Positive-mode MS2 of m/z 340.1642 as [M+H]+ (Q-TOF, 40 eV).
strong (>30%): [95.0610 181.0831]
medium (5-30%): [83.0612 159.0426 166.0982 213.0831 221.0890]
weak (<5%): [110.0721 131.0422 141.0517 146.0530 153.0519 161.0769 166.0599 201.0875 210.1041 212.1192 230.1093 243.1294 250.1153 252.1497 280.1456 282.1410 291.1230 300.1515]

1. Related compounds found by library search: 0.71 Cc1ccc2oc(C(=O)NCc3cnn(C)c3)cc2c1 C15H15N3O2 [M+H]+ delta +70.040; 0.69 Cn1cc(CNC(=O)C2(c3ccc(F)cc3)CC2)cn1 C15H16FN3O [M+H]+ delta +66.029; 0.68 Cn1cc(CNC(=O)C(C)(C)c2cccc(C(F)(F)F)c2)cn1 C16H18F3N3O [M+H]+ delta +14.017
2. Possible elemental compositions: C16H25ClF3NO (-2.2 ppm), C17H20F3N3O (+3.2 ppm), C11H22F5N3O3 (-3.6 ppm); 43 CHNOPSFCl formulas within 10 ppm
3. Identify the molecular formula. C17H20F3N3O
4. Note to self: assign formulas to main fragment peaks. 300.1515 C17H19FN3O+; 166.0982 C8H12N3O+; 159.0426 C8H6F3+; 83.0612 C4H7N2+
5. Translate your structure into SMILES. CCC(Cc1ccc(C(F)(F)F)cc1)C(=O)NCc1ccnn1C
